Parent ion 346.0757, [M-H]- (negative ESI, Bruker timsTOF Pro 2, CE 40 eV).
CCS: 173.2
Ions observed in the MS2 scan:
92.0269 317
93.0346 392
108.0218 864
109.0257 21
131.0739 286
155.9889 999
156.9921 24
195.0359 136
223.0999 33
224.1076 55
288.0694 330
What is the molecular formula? C17H17NO5S
Structure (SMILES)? O=C(O)COc1ccc(S(=O)(=O)Nc2ccc3c(c2)CCC3)cc1
What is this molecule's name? 2-{4-[(2,3-dihydro-1H-inden-5-yl)sulfamoyl]phenoxy}acetic acid
